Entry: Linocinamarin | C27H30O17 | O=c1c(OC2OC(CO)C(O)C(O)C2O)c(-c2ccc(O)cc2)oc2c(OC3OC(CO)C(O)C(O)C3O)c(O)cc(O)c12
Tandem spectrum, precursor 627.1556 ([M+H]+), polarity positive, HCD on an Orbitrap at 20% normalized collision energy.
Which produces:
m/e	rel. int.
85.0280	7
127.0385	3
145.0491	5
303.0499	75
465.1023	100
